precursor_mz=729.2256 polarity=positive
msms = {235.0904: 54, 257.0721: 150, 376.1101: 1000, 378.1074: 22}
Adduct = [2M+Na]+
Formula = C19H19N3O2S
Groups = amide; nitrile; benzene ring; thiazole
Smiles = C=CCN(C(=O)COc1ccc(C#N)cc1)c1nc2c(s1)CCCC2
Instrument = Bruker timsTOF Pro 2
Collision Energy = 40 eV
Ccs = 263.5
